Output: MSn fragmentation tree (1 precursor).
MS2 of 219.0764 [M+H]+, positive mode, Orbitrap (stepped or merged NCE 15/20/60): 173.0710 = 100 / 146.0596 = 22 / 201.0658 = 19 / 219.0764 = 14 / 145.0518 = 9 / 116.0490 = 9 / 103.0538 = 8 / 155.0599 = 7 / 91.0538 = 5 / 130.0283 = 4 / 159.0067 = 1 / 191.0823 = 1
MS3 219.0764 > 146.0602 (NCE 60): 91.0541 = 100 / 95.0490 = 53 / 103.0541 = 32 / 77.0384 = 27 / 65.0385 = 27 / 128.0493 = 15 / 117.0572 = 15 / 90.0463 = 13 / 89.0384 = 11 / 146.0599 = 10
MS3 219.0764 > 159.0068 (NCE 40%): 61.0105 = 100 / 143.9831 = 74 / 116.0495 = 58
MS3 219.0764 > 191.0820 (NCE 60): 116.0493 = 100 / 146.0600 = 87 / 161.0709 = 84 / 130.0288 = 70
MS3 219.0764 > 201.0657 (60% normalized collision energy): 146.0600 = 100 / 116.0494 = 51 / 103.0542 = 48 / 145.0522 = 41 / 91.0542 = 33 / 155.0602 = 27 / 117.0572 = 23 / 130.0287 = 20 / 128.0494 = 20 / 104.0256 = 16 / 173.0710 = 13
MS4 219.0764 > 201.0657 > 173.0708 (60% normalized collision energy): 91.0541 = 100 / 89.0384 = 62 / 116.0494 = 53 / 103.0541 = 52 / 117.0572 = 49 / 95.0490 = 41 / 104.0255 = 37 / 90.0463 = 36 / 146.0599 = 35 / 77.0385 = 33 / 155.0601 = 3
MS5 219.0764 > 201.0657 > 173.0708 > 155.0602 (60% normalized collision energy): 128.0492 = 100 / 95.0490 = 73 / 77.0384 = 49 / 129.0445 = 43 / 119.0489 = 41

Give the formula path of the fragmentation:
C11H11N2O3+ -(C2H8N2)-> C9H3O3+
C11H11N2O3+ -(CO)-> C10H11N2O2+
C11H11N2O3+ -(H2O)-> C11H9N2O2+ -(CO)-> C10H9N2O+ -(H2O)-> C10H7N2+
1. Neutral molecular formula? C11H10N2O3
2. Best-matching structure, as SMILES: Cc1nn(CC(=O)O)c(=O)c2ccccc12
